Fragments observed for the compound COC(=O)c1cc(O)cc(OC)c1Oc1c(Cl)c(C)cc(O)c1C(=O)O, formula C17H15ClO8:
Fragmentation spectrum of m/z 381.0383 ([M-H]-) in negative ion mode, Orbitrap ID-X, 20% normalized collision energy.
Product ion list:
mass,Relative intensity,Annotation
305.0209,100,C15H10ClO5-
182.9852,86,C8H4ClO3-
199.9879,35,C8H5ClO4-
381.0364,8,C17H14ClO8-
301.0704,7,C16H13O6-
289.9978,5,C14H7ClO5-
337.0470,4,C16H14ClO6-
155.9983,4,C7H5ClO2-
269.0444,2,
363.0256,2,C17H12ClO7-
